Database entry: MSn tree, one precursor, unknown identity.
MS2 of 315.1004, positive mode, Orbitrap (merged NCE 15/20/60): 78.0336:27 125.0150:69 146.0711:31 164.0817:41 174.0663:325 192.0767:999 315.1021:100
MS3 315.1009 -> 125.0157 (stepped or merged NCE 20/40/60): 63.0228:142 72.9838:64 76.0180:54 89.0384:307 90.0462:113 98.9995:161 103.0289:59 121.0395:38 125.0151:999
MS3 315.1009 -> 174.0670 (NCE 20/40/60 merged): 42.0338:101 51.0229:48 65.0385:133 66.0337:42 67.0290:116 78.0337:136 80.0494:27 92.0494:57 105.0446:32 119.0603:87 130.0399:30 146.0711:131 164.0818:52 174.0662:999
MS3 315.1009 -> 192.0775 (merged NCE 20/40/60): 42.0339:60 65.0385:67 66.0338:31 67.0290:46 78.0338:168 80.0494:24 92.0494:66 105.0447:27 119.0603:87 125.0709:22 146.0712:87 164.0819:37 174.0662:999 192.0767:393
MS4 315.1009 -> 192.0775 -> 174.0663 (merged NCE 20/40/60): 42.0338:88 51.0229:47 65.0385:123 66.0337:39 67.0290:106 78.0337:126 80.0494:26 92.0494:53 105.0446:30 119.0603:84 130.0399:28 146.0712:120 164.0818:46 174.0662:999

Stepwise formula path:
C16H16ClN4O+ -(C9H10N4O)-> C7H6Cl+
C16H16ClN4O+ -(C7H8ClN)-> C9H8N3O+
What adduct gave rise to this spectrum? [M+H]+
Formula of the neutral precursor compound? C16H15ClN4O
Please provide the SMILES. Cc1cc(C)n2ncc(C(=O)NCc3ccc(Cl)cc3)c2n1
